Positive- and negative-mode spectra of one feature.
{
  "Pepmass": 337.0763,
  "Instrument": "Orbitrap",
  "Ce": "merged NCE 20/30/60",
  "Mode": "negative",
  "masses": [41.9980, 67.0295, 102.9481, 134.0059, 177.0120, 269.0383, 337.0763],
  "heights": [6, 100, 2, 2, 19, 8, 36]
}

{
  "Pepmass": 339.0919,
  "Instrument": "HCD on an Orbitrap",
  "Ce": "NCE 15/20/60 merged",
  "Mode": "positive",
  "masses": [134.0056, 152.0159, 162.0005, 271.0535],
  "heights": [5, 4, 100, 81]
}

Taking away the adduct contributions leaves 338.0836 from 337.0763 as [M-H]-, 338.0846 from 339.0919 as [M+H]+.
Formula: C17H14N4O2S
Fragments: from the [M+H]+ precursor, 271.0535 C14H11N2O2S+; 162.0005 C8H4NOS+; 134.0056 C7H4NS+
Smiles: O=C(NCC(c1ccco1)n1cccn1)c1ccc2ncsc2c1
